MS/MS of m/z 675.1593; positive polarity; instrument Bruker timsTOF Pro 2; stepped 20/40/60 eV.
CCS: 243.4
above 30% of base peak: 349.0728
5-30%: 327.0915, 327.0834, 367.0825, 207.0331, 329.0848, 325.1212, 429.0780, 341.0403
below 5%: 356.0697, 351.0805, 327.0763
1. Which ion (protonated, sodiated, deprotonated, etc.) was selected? [2M+Na]+
2. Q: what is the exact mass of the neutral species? 326.0837
3. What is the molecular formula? C16H14N4O2S
4. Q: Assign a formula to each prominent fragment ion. 349.0728 C16H14N4NaO2S+
5. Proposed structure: Cc1ncsc1-c1nc(-c2cccc(NC(=O)C3CC3)c2)no1
6. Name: N-{3-[5-(4-methyl-1,3-thiazol-5-yl)-1,2,4-oxadiazol-3-yl]phenyl}cyclopropanecarboxamide
